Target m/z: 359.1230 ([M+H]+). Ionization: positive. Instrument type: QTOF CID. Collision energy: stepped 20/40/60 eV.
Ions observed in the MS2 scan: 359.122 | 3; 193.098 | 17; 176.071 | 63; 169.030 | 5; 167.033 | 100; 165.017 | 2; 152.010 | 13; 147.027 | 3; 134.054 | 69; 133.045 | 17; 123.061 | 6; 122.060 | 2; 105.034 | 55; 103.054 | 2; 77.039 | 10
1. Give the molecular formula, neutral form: C19H19FN2O2S
2. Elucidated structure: O=C(CCNC(=O)c1ccccc1)NC1CCSc2c(F)cccc21
